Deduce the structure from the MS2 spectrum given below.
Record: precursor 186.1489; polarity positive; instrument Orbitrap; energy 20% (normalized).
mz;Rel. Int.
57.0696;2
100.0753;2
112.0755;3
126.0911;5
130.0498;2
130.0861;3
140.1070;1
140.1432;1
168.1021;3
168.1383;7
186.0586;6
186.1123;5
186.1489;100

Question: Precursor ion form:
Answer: [M+H]+
Question: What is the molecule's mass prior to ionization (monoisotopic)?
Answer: 185.1416
Question: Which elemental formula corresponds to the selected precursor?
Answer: C10H20NO2+
Question: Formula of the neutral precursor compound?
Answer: C10H19NO2
Question: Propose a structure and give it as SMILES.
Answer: C1CC(C(=O)O)CCN1CC(C)C
